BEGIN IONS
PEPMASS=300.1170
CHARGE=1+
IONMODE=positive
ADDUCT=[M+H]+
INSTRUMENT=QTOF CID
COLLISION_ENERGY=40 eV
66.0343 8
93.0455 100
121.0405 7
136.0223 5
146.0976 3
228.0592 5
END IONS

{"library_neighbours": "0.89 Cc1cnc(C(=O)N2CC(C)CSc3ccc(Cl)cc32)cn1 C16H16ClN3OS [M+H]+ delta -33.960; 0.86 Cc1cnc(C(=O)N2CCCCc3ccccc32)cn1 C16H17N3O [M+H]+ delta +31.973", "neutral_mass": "299.1092", "formula": "C16H17N3OS", "rdbe": "10", "groups": "amide, thioether, benzene ring", "smiles": "Cc1cnc(C(=O)N2CCC(C)Sc3ccccc32)cn1"}
